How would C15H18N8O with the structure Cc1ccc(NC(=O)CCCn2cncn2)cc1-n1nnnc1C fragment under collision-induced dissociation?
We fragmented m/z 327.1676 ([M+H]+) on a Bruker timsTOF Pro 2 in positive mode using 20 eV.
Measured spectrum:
mass | Height
138.067 | 0.16
160.087 | 0.03
162.103 | 0.03
188.082 | 0.03
189.102 | 0.07
217.134 | 0.02
230.129 | 1.00
258.135 | 0.03
284.151 | 0.08
327.168 | 0.02
CCS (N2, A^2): 171.3
